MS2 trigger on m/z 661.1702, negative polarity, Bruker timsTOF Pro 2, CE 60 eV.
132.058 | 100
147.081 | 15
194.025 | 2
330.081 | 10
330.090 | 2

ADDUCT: [2M-H]-
NEUTRAL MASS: 331.0878
FORMULA: C17H17NO4S
PRECURSOR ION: C34H33N2O8S2-
FRAGMENTS: 330.081 C17H16NO4S-, 147.081 C10H11O-, 132.058 C9H8O-
GROUPS: carboxylic acid; lactam; methoxy; benzene ring; thiophene
SMILES: COc1ccc(C2C(C(=O)O)CC(=O)N2Cc2ccsc2)cc1
